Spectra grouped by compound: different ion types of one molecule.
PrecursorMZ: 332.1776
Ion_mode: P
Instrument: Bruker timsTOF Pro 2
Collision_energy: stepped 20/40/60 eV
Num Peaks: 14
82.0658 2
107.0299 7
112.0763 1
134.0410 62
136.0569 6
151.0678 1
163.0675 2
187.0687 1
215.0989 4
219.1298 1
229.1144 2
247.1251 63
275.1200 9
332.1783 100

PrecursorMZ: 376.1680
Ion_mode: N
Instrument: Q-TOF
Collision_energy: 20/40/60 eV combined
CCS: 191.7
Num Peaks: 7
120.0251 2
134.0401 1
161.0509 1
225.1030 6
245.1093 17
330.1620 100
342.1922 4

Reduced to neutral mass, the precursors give 331.1703 from 332.1776 as [M+H]+; 331.1698 from 376.1680 as [M+HCOO]-.
Formula: C18H22FN3O2
Fragments: from the [M+HCOO]- precursor, 330.1620 C18H21FN3O2-, 245.1093 C14H14FN2O-, 225.1030 C14H13N2O-
Smiles: N#Cc1cc(F)ccc1CN1CCC(C(O)C(=O)NC2CC2)CC1
Name: 2-{1-[(2-cyano-4-fluorophenyl)methyl]piperidin-4-yl}-N-cyclopropyl-2-hydroxyacetamide
